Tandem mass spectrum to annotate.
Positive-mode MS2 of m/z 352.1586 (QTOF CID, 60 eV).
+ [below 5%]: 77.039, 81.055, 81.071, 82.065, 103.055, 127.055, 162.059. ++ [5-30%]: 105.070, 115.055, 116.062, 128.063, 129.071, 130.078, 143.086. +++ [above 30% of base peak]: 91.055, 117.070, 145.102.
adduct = [M+H]+
formula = C18H25NO4S
smiles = CC1(C(=O)NCC2(O)CCS(=O)(=O)CC2)CCc2ccccc2C1
